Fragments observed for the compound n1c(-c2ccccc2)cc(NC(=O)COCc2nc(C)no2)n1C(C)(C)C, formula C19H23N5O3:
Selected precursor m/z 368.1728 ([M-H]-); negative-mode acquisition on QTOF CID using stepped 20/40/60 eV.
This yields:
dominant (30-100%) at m/z 158.073 214.135 368.173.
intermediate (5-30%) at m/z 272.141.
minor (0-5%) at m/z 143.061 170.072 216.078 271.156 284.140.
